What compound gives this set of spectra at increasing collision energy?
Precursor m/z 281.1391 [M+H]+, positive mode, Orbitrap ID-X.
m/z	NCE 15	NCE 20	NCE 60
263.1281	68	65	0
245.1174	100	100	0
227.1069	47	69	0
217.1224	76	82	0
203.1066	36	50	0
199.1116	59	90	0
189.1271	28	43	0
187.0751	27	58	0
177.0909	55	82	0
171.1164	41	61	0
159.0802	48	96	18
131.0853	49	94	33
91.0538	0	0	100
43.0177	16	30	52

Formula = C15H20O5
Np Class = Terpenoids > Sesquiterpenoids > Arteminisin
Smiles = C=C1C(=O)OC2OC3(C)CCC4C(C)CCC1C24OO3
Name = Artemisitene
